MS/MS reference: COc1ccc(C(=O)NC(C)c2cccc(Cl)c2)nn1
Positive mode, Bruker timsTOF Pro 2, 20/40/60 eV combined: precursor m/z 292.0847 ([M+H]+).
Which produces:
MZ|height [%]
154.060|100
137.036|79
136.052|4
109.043|20
109.039|4
104.063|10
103.055|42
103.051|6
82.032|7
81.044|21
77.040|27
72.985|7
